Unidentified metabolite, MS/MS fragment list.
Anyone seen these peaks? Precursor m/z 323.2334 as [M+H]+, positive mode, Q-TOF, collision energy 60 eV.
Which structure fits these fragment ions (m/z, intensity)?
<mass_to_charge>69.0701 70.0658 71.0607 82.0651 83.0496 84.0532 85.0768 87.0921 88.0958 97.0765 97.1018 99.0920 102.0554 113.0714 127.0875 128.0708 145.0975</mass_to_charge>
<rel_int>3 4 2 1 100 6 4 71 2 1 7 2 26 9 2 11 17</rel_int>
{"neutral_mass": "322.2256", "precursor_ion": "C18H31N2O3+", "fragments": "102.0554 C4H8NO2+, 87.0921 C4H11N2+, 83.0496 C5H7O+", "formula": "C18H30N2O3", "rdbe": "5", "groups": "amide; piperazine", "smiles": "C1C(C)CCCC1OCC(=O)N1CCN(C(=O)C2CC2C)CC1"}
